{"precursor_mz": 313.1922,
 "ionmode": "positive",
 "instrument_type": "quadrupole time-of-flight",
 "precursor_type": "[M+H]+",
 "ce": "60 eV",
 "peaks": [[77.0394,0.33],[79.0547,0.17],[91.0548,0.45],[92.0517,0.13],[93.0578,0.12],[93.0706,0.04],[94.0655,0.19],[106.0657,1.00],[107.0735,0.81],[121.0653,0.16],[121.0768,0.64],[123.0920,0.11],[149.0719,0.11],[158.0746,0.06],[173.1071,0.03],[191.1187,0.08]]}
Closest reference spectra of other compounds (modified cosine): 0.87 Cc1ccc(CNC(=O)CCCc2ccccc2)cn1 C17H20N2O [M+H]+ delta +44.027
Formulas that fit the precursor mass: C12H24N8S (+1.5 ppm), C19H24N2O2 (+3.7 ppm), C11H28N4O4S (+5.8 ppm), C15H30ClFO3 (-5.9 ppm); 25 CHNOPSFCl formulas within 10 ppm
What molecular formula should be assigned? C19H24N2O2
Which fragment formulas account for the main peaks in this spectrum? 121.0768 C7H9N2+; 121.0653 C8H9O+; 107.0735 C7H9N+; 106.0657 C7H8N+; 94.0655 C6H8N+; 91.0548 C7H7+; 79.0547 C6H7+; 77.0394 C6H5+
What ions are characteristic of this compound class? 91.0548 = benzyl/tropylium, 77.0394 = phenyl
Structure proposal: c1(C)ccc(CNC(=O)CC(C)Cc2ccccc2OC)cn1
